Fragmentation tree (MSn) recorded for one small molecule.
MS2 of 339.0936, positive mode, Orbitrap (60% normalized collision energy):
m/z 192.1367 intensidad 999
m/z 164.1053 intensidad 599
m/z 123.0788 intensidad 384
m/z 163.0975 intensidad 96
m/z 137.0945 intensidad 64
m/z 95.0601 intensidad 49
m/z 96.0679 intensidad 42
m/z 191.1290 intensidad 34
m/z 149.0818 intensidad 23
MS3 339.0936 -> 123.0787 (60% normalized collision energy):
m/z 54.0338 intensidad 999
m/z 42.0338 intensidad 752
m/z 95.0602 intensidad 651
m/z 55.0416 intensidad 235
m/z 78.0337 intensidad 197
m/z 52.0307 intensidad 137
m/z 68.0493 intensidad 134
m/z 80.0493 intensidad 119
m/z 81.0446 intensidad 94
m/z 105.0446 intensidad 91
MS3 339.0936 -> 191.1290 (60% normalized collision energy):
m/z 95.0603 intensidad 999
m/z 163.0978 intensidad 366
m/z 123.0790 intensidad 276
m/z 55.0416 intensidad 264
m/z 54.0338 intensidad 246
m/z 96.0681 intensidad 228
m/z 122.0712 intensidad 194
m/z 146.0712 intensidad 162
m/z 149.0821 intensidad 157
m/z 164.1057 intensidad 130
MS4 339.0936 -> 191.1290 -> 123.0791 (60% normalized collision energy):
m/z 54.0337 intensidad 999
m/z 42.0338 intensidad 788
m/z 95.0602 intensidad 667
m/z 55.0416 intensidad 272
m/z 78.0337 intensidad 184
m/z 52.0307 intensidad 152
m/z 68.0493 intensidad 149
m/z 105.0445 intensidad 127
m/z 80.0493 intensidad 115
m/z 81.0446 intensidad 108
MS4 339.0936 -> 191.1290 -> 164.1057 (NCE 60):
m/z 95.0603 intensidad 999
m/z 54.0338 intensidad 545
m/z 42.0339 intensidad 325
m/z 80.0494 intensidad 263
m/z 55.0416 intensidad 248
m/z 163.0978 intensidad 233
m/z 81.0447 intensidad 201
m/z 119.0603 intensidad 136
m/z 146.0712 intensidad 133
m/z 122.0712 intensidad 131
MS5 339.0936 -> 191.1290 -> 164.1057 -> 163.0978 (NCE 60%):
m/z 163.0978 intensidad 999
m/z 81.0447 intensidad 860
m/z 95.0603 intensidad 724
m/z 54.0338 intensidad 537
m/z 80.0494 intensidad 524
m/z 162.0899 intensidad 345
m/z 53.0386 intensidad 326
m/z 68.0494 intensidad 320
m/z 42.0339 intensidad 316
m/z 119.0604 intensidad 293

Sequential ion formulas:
C14H19N4O2S2+ -(C8H10NO2S2)-> C6H9N3+
C14H19N4O2S2+ -(C4H4O2S2)-> C10H15N4+ -(C4H6N)-> C6H9N3+
C14H19N4O2S2+ -(C4H4O2S2)-> C10H15N4+ -(C2H3)-> C8H12N4+ -(H)-> C8H11N4+
Precursor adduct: [M+H]+. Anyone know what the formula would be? C14H18N4O2S2. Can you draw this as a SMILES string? Cc1nc(N2CCCC2)nc(C)c1NS(=O)(=O)c1cccs1.
